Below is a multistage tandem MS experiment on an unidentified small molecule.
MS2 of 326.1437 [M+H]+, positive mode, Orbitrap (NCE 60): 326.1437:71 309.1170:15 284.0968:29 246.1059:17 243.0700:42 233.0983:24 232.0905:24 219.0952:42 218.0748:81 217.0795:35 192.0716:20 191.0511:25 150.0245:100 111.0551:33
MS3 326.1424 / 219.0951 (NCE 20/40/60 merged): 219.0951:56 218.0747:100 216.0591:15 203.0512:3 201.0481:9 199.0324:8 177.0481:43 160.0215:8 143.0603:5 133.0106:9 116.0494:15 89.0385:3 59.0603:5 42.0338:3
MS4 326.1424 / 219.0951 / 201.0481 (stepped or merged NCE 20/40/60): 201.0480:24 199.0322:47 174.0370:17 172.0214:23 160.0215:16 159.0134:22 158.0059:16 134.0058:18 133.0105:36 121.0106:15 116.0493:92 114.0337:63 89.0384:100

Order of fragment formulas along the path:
C17H20N5S+, minus C5H5N3 gives C12H15N2S+, minus CH6 gives C11H9N2S+
formula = C17H19N5S
smiles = Cc1nc(NCc2cnccn2)c2c3c(sc2n1)CC(C)CC3
